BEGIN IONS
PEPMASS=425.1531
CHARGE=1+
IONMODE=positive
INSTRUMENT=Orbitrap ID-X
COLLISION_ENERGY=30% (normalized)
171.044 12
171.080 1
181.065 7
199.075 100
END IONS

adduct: [M+H]+
formula: C23H24N2O4S
fragments: 199.075 C13H11O2+, 181.065 C13H9O+, 171.044 C11H7O2+
smiles: CCOc1ccc2ccccc2c1C(=O)Nc1ccc(N2CCCCS2(=O)=O)cc1
